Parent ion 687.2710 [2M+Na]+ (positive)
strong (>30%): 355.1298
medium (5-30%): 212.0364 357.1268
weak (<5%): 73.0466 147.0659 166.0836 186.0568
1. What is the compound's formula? C14H24N2O5S
2. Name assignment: 1-{[(1,1-dioxo-1lambda6-thian-2-yl)methyl]carbamoyl}-5-methylpiperidine-3-carboxylic acid
3. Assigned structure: CC1CC(C(=O)O)CN(C(=O)NCC2CCCCS2(=O)=O)C1
4. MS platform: Bruker timsTOF Pro 2
5. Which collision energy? 60 eV
6. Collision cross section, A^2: 241.2
